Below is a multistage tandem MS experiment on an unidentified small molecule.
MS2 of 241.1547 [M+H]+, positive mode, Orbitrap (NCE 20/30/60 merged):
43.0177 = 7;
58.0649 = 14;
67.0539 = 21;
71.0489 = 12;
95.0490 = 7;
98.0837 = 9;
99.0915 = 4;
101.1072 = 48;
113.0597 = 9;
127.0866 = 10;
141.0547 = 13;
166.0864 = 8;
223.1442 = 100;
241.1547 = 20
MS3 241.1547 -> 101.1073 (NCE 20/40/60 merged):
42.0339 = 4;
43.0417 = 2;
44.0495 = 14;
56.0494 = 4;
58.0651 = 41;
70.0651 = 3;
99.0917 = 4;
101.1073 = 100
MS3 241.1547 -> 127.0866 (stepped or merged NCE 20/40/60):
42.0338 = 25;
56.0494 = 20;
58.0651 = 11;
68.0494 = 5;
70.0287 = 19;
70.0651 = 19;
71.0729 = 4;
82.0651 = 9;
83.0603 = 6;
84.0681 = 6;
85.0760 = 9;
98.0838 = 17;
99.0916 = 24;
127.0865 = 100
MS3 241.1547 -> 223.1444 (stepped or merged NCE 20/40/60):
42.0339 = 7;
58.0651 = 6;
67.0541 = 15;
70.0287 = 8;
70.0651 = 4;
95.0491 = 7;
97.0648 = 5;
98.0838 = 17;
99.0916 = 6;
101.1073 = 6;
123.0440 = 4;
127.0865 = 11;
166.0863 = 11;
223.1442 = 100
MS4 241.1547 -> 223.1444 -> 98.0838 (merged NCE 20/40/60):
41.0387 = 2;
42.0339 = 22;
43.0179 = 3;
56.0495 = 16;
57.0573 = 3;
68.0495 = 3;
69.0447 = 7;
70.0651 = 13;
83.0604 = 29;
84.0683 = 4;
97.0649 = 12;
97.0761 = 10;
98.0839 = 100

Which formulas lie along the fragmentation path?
C12H21N2O3+ -(C7H8O3)-> C5H13N2+
C12H21N2O3+ -(C6H10O2)-> C6H11N2O+
C12H21N2O3+ -(H2O)-> C12H19N2O2+ -(C7H9O2)-> C5H10N2+
1. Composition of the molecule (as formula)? C12H20N2O3
2. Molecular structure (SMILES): CN1CCN(C(=O)C2C(C(=O)O)C2(C)C)CC1
3. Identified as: (1R,3R)-2,2-dimethyl-3-(4-methylpiperazine-1-carbonyl)cyclopropane-1-carboxylic acid
